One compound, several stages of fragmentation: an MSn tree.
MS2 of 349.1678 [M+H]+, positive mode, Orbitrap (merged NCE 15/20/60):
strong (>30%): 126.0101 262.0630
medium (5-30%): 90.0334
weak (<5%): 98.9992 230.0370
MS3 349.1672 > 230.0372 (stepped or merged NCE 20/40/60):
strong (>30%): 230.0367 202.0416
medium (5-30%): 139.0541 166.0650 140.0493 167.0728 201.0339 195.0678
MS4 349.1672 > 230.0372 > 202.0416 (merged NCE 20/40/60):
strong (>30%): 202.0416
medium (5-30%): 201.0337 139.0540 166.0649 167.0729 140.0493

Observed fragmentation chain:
C19H26ClN2O2+ -(C6H17NO)-> C13H9ClNO+ -(CO)-> C12H9ClN+
What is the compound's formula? C19H25ClN2O2. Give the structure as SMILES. CCCCCNCc1ccc(OCc2ccc(Cl)nc2)c(OC)c1.
